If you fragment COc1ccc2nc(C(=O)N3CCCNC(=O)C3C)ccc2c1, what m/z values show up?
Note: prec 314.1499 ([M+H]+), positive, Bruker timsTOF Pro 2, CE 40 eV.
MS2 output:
>30% | 186.056, 158.061
5-30% | 243.113, 215.082, 185.072, 172.077, 130.087, 84.081
<5% | 187.089, 186.092, 176.072
Collision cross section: 170.4
